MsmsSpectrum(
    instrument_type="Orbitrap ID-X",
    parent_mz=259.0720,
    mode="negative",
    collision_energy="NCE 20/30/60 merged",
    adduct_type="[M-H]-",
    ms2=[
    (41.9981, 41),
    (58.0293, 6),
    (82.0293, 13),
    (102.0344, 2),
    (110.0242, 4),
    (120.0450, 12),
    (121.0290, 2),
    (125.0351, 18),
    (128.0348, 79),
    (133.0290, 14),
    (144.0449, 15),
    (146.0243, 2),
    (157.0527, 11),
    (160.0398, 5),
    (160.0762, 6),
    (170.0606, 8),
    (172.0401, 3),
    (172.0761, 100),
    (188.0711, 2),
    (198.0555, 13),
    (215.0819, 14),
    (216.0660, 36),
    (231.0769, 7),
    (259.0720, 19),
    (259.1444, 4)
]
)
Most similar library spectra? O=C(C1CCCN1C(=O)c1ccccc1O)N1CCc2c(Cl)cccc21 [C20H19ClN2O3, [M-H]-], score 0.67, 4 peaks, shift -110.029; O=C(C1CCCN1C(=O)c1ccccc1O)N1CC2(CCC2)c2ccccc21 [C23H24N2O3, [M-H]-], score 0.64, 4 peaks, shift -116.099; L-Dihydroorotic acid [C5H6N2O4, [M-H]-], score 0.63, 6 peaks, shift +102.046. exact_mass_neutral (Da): 260.0797. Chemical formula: C13H12N2O4. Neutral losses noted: CHNO (isocyanic acid) to 216.0660. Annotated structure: O=C1CCC(N2C(=O)c3ccccc3C2O)C(=O)N1.
